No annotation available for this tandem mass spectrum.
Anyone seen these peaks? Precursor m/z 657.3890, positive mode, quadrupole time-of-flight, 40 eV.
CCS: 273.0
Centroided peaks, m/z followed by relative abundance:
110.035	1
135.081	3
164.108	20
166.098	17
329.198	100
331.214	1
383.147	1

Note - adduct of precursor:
[2M+H]+
Can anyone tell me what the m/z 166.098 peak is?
C8H12N3O+
Candidate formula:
C18H24N4O2
What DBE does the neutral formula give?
9
Annotation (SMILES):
COc1cccc2c1CCN(C(=O)Nc1cnn(CC(C)C)c1)C2
